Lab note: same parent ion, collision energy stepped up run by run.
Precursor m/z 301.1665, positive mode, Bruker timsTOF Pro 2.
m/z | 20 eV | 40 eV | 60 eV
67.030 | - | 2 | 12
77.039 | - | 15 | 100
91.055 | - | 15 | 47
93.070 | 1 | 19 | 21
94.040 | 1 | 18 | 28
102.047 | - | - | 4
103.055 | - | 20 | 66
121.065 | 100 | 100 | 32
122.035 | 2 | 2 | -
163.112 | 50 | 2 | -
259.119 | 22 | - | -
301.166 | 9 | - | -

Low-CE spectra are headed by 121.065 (C8H9O+); high-CE spectra are headed by 77.039 (C6H5+).
- Which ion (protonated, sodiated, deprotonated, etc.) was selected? [M+H]+
- Assigned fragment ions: 259.119 C13H15N4O2+, 163.112 C11H15O+, 121.065 C8H9O+, 103.055 C8H7+, 94.040 C4H4N3+, 93.070 C7H9+, 91.055 C7H7+, 77.039 C6H5+
- Composition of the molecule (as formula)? C16H20N4O2
- Predicted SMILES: CC(C)Oc1ccc(CCNC(=O)c2nccnc2N)cc1
